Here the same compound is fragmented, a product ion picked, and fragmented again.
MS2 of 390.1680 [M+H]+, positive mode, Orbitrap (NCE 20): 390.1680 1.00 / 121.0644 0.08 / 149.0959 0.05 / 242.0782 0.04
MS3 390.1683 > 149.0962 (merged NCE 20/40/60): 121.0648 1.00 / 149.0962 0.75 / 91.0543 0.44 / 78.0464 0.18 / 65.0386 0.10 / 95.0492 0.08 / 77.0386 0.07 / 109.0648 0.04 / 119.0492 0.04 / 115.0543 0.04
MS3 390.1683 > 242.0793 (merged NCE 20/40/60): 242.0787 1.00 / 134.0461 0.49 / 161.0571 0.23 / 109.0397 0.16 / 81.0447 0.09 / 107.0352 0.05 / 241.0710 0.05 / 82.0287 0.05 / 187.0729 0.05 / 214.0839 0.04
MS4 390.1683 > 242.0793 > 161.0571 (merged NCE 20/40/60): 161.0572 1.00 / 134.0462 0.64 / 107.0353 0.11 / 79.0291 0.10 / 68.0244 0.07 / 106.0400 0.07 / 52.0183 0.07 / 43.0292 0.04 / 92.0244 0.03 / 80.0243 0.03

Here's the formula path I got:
C20H20N7O2+ -(C10H7N7O)-> C10H13O+
C20H20N7O2+ -(C10H12O)-> C10H8N7O+
FORMULA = C20H19N7O2
CLASS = Triazolopyrimidines
SMILES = COc1ccc(CCCn2ncc3c2nc(N)n2nc(-c4ccco4)nc32)cc1
